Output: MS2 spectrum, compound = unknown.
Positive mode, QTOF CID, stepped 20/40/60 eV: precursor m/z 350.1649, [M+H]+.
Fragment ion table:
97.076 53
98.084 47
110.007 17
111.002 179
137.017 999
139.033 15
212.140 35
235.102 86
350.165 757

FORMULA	C16H23N5O2S
GROUPS	amide; tertiary amine; piperazine; morpholine; imidazole; thiazole
SMILES	C1CN(CC(=O)N2CCOCC2)CCN1Cc1cn2ccsc2n1
